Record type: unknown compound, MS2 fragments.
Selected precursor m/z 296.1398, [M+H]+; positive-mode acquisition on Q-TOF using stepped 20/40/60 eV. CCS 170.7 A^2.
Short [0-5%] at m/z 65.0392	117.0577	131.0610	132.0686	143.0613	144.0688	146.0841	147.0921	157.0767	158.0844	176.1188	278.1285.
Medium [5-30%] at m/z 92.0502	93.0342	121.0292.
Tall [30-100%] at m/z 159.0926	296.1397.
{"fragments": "159.0926 C10H11N2+, 147.0921 C9H11N2+, 144.0688 C9H8N2+, 121.0292 C7H5O2+, 93.0342 C6H5O+, 92.0502 C6H6N+, 65.0392 C5H5+", "formula": "C17H17N3O2", "smiles": "Cc1cccn2cc(CCNC(=O)c3cccc(O)c3)nc12"}
